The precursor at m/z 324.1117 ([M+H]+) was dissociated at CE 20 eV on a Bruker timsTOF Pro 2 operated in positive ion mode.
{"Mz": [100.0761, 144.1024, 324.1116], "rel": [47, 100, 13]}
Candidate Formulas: C11H19FN3O5P (-0.7 ppm), C12H19ClFN3O4 (-1.2 ppm), C15H18ClN3O3 (+2.3 ppm), C13H15ClFN7 (-5.3 ppm); 56 CHNOPSFCl formulas within 10 ppm
Formula: C15H18ClN3O3
Fragments: 144.1024 C7H14NO2+, 100.0761 C5H10NO+
Diagnostic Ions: 100.0761 = methylene-morpholinium
Groups: alcohol, tertiary amine, benzene ring, morpholine, aryl chloride
Smiles: OCCC1COCCN1Cc1nc(-c2ccc(Cl)cc2)no1
